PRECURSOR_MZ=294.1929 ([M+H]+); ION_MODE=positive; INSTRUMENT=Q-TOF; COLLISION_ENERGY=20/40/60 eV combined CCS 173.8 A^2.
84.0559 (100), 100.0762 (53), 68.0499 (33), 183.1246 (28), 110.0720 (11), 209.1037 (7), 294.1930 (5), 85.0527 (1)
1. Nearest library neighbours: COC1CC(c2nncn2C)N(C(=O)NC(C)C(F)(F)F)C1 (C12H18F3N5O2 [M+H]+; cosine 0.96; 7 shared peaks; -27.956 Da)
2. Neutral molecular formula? C14H23N5O2
3. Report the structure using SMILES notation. CCC1CC1NC(=O)N1CC(OC)CC1c1nncn1C
